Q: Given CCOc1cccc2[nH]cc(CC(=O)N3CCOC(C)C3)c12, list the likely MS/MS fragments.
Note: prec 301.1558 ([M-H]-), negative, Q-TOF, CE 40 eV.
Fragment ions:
picco 115.0422 int. 86
picco 143.0387 int. 21
picco 144.0450 int. 792
picco 158.0604 int. 30
picco 171.0323 int. 1000
picco 272.1134 int. 26
